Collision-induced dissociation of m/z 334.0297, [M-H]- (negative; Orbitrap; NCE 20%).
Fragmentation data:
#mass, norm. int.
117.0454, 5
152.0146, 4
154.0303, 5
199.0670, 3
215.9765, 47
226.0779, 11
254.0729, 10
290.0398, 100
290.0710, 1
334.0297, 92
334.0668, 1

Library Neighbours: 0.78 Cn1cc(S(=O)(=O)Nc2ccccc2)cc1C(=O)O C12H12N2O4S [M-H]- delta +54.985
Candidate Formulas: C12H12F3N3OS2 (-1.2 ppm), C11H8F3N3O6 (+1.4 ppm), C14H10FN3O4S (-1.9 ppm), C11H10N7O2PS (+4.6 ppm); 49 CHNOPSFCl formulas within 5 ppm
Formula: C14H10FN3O4S
Fragments: 290.0398 C13H9FN3O2S-, 117.0454 C7H5N2-
Smiles: O=C(O)c1cc(F)ccc1NS(=O)(=O)c1c[nH]c2ncccc12
